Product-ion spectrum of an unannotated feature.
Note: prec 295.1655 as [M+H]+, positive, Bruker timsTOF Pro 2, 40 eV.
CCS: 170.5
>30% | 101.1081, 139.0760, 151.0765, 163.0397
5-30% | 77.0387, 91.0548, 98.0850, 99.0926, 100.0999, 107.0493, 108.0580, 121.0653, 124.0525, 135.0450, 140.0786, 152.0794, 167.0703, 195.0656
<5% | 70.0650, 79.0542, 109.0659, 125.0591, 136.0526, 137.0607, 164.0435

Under [M+H]+, neutral M equals 295.1655 - 1.0073 = 294.1582 Da.
Formula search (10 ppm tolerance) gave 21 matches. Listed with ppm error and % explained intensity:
C15H22N2O4 +0.9 ppm, 97%
C8H19FN8O3 +6.1 ppm, 88%
C13H19FN6O -7.5 ppm, 81%
C15H23ClN4 -9.9 ppm, 78%
Chosen: C15H22N2O4. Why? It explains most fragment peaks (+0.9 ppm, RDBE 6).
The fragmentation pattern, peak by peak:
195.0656 C10H11O4+, loss of C5H12N2
163.0397 C9H7O3+, loss of C6H16N2O
151.0765 C9H11O2+, loss of C6H12N2O2
139.0760 C8H11O2+, loss of C7H12N2O2
124.0525 C7H8O2+, loss of C8H15N2O2
121.0653 C8H9O+, loss of C7H14N2O3
101.1081 C5H13N2+, loss of C10H10O4
99.0926 C5H11N2+, loss of C10H12O4
91.0548 C7H7+, loss of C8H16N2O4; benzyl/tropylium
Confirmed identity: 2-(3,5-dimethoxyphenyl)-2-(4-methylpiperazin-1-yl)acetic acid, C15H22N2O4, COc1cc(OC)cc(C(C(=O)O)N2CCN(C)CC2)c1
